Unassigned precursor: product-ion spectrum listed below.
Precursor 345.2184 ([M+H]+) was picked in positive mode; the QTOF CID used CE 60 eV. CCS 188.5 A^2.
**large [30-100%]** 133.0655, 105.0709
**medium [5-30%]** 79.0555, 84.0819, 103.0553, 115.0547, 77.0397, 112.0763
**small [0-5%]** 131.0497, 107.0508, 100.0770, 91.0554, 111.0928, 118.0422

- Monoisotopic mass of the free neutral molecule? 344.2100
- Which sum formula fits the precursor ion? C20H29N2O3+
- m/z 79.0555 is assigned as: C6H7+
- What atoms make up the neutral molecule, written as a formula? C20H28N2O3
- Which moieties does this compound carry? amide, phenol, benzene ring, piperidine
- Structure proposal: CC(C)(C)C(=O)N1CCCC(C(=O)NC2CCc3c(O)cccc32)C1
- Name: 1-(2,2-dimethylpropanoyl)-N-(4-hydroxy-2,3-dihydro-1H-inden-1-yl)piperidine-3-carboxamide
